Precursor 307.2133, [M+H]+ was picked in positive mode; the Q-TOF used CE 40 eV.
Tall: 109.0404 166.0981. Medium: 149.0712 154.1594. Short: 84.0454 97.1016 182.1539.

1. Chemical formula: C16H26N4O2
2. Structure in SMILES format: Cc1[nH]ncc1C(=O)NC(C)(C)C(=O)NCC1CCCCC1
